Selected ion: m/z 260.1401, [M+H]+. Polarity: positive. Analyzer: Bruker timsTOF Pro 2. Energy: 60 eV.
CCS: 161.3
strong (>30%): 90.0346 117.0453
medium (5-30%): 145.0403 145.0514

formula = C14H17N3O2
smiles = CCC1(O)CCN(C(=O)c2ccc3[nH]ncc3c2)C1
name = 3-ethyl-1-(1H-indazole-5-carbonyl)pyrrolidin-3-ol
